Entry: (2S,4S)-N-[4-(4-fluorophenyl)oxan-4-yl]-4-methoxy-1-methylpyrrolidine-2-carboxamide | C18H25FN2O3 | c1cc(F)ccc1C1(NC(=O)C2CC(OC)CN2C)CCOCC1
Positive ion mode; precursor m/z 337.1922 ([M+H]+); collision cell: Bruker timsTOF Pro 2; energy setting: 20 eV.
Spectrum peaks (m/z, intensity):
159.114:100% 114.092:60% 179.087:38% 337.193:24% 149.077:4% 109.045:4%
Ion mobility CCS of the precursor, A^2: 178.9
